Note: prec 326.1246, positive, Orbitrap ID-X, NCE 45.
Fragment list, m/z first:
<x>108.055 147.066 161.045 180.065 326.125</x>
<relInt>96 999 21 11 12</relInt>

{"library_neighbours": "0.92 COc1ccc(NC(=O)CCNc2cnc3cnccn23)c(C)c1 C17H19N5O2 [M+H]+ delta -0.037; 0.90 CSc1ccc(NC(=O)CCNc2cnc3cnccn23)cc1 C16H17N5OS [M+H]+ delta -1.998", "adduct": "[M+H]+", "formula": "C16H15N5O3", "fragments": "147.066 C7H7N4+", "name": "N-(2H-1,3-BENZODIOXOL-5-YL)-3-({IMIDAZO[1,2-A]PYRAZIN-3-YL}AMINO)PROPANAMIDE", "smiles": "O=C(CCNc1cnc2cnccn12)Nc1ccc2c(c1)OCO2"}
